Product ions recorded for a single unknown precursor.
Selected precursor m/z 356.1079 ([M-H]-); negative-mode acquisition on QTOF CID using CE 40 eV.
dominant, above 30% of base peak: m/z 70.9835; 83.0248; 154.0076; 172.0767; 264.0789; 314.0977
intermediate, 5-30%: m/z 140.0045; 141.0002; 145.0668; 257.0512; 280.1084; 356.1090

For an [M-H]- ion, the uncharged species has mass 356.1079 + 1.0073 = 357.1152 Da.
Accurate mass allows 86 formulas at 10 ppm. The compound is C18H19N3O3S (+1.3 ppm, 11 rings plus double bonds).
Fragments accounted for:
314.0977 C16H16N3O2S-, loss of ketene (C2H2O)
257.0512 C14H11NO2S-, loss of C4H7N2O
172.0767 C11H10NO-, loss of C7H8N2O2S
154.0076 C5H4N3OS-, loss of C13H14O2
140.0045 C5H4N2OS-, loss of C13H14NO2
Candidate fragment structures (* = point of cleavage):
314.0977 *Nc1nc(C(=O)N2CC=C(c3ccc(OC)cc3)CC2)cs1
172.0767 *Oc1ccc(C2=CCN(*)CC2)cc1
140.0045 *c1csc(NC(C)=O)n1
Identified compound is N-{4-[4-(4-methoxyphenyl)-1,2,3,6-tetrahydropyridine-1-carbonyl]-1,3-thiazol-2-yl}acetamide; C18H19N3O3S; COc1ccc(C2=CCN(C(=O)c3csc(NC(C)=O)n3)CC2)cc1
